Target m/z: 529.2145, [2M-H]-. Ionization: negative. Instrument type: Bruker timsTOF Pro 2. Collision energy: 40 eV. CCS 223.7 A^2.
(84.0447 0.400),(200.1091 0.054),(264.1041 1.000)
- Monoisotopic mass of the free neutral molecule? 265.1114
- Neutral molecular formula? C14H16FNO3
- Main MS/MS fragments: 264.1041 C14H15FNO3-; 84.0447 C4H6NO-
- Structure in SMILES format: CC(Cc1ccccc1F)NC(=O)C1(C(=O)O)CC1
